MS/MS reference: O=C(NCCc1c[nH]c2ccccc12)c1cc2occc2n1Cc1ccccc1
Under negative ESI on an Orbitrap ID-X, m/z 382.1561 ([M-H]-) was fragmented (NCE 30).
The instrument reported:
41.9979 / 100.0 "CNO-" | 105.0213 / 24.9 "C6H3NO-" | 185.0710 / 9.0 "C11H9N2O-" | 196.0758 / 5.4 "C13H10NO-" | 221.0710 / 4.6 "C14H9N2O-" | 239.0818 / 50.4 "C14H11N2O2-" | 382.1559 / 25.8 "C24H20N3O2-"
